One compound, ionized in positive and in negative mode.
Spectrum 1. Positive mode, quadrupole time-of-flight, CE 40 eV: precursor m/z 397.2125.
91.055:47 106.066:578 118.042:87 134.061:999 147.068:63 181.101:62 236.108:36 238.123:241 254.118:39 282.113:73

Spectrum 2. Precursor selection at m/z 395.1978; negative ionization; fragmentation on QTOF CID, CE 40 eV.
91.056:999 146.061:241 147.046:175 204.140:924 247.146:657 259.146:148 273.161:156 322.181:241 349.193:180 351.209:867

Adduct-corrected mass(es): 396.2052 from 397.2125 as [M+H]+; 396.2051 from 395.1978 as [M-H]-.
Molecular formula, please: C23H28N2O4
Identify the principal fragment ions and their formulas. from the [M+H]+ precursor, 282.113 C17H16NO3+; 238.123 C16H16NO+; 134.061 C8H8NO+; 118.042 C8H6O+; 106.066 C7H8N+
Proposed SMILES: CC1CN(Cc2ccc(C(=O)NC(Cc3ccccc3)C(=O)O)cc2)CC(C)O1
